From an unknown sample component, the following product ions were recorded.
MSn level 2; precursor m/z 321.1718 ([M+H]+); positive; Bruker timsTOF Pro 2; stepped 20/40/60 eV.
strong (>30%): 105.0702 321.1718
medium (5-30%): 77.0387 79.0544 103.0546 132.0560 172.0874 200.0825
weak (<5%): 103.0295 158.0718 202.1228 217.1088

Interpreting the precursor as [M+H]+ gives M = 321.1718 - 1.0073, i.e. 320.1645 Da.
10 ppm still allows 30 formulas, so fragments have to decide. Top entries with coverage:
C16H21FN4O2 -1.0 ppm, 100%
C19H20N4O +2.5 ppm, 100%
C12H17FN10 +7.4 ppm, 93%
C16H24N4OS -8.0 ppm, 100%
Tie-break: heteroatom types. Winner C19H20N4O (+2.5 ppm, RDBE 12); runner-up C16H21FN4O2 needs more element kinds.
Sub-formulas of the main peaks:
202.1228 C13H16NO+, loss of C6H5N3
200.0825 C11H10N3O+, loss of C8H11N
172.0874 C10H10N3+, loss of C9H11NO
132.0560 C7H6N3+, loss of C12H15NO
105.0702 C8H9+, loss of C11H12N4O
103.0546 C8H7+, loss of C11H14N4O
103.0295 C6H3N2+, loss of C13H18N2O
79.0544 C6H7+, loss of C13H14N4O
77.0387 C6H5+, loss of C13H16N4O; phenyl
Explained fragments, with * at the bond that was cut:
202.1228 *CC1CC(=O)N(CCc2ccccc2)C1
200.0825 *CC(CNc1ncccc1C#N)CC(*)=O
172.0874 *CC(C*)CNc1ncccc1C#N
132.0560 *CNc1ncccc1C#N
Structure: C1(CNc2ncccc2C#N)CC(=O)N(CCc2ccccc2)C1 (C19H20N4O).
